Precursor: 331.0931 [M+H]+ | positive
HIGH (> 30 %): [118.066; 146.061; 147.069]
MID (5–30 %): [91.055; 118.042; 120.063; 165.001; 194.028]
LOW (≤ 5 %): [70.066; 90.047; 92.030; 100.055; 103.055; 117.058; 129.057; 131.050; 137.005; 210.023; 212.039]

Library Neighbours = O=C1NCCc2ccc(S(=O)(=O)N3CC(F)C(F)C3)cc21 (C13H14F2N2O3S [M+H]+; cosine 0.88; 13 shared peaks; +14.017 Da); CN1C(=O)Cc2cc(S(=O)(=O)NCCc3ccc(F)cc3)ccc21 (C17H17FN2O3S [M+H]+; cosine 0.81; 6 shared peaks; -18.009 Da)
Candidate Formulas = C14H16F2N2O3S (+2.6 ppm), C16H23ClOS2 (-6.2 ppm), C12H16ClFN6S (+8.6 ppm); 83 CHNOPSFCl formulas within 10 ppm
Formula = C14H16F2N2O3S
Diagnostic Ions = 91.055 = benzyl/tropylium
Smiles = C(C(F)F)N(C1CC1)S(=O)(=O)c1ccc2c(c1)C(=O)NCC2
Instrument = Bruker timsTOF Pro 2
Collision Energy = 40 eV
Ccs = 170.4
